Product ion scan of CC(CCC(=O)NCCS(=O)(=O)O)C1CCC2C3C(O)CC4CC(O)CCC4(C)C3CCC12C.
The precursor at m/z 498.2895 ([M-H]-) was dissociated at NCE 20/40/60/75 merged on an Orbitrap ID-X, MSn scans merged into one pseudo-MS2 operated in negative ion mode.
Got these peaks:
79.9571=438 = O3S-;80.9647=129 = HO3S-;106.9806=436 = C2H3O3S-;124.0072=439 = C2H6NO3S-;498.2876=999 = C26H44NO6S-
